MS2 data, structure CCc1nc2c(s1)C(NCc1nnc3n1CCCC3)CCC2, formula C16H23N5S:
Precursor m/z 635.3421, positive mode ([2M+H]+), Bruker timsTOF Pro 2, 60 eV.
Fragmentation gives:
{124.087, 205}
{136.087, 285}
{153.114, 999}
{166.068, 707}
